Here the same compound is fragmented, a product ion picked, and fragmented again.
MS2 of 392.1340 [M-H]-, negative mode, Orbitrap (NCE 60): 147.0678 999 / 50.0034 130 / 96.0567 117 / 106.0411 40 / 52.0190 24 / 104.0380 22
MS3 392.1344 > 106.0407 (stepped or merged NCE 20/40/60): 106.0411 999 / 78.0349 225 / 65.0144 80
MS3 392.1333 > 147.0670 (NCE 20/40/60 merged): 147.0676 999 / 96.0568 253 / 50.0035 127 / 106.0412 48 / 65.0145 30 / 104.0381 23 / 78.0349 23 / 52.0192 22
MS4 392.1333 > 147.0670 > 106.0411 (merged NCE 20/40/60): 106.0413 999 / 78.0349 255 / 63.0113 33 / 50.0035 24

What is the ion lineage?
C18H17F3N5O2- -(C11H10F3NO2)-> C7H7N4- -(C2H3N)-> C5H4N3-
Identify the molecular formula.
C18H18F3N5O2
Which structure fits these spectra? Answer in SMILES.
C(OCc1ccc(CNC(=O)Nc2ccnc3cc(C)nn23)cc1)C(F)(F)F
Title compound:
3-{2-methylpyrazolo[1,5-a]pyrimidin-7-yl}-1-({4-[(2,2,2-trifluoroethoxy)methyl]phenyl}methyl)urea
